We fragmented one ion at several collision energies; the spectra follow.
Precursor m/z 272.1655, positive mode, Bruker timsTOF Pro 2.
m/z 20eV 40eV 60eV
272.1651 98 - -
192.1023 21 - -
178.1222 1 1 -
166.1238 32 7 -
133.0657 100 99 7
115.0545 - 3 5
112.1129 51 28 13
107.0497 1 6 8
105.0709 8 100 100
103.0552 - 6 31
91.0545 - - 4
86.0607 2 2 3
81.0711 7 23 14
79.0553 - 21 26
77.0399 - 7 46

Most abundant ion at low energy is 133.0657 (C9H9O+); at high energy it is 105.0709 (C8H9+).
- Adduct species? [M+H-H2O]+
- Major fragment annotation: 192.1023 C11H14NO2+, 166.1238 C10H16NO+, 133.0657 C9H9O+, 112.1129 C7H14N+, 105.0709 C8H9+, 103.0552 C8H7+, 81.0711 C6H9+, 79.0553 C6H7+
- Chemical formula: C17H23NO3
- Report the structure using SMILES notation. CN(CC1(O)CCCC1)C(=O)C1CCc2ccccc2O1
- Chemical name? N-[(1-hydroxycyclopentyl)methyl]-N-methyl-3,4-dihydro-2H-1-benzopyran-2-carboxamide
